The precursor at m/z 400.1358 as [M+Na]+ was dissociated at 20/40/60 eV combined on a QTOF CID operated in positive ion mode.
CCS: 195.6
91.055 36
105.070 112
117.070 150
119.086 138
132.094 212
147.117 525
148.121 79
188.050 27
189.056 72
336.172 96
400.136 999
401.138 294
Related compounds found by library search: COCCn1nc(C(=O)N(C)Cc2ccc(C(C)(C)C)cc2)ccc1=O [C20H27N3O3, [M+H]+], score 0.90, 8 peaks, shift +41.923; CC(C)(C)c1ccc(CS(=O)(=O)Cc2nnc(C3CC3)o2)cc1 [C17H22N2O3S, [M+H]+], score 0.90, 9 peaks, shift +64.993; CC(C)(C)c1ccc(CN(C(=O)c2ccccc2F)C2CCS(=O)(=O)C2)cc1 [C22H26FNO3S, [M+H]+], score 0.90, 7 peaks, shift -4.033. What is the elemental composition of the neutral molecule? C20H24FNO3S. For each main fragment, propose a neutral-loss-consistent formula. 147.117 C11H15+; 132.094 C10H12+; 119.086 C9H11+; 117.070 C9H9+; 91.055 C7H7+. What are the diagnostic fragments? 91.055 = benzyl/tropylium. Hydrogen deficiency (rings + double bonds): 9. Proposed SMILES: CC(C(=O)Nc1ccccc1F)S(=O)(=O)Cc1ccc(C(C)(C)C)cc1.
